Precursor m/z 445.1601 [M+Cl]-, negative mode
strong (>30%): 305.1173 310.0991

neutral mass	410.1905
formula	C22H28F2O5
class	Hydroxysteroids
groups	ketone, alcohol, steroid-type tetracycle
smiles	C1(F)CC2C3CC(C)C(O)(C(=O)CO)C3(C)CC(O)C2(F)C2(C)C=CC(=O)C=C12
instrument	Orbitrap ID-X
collision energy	60% (normalized)
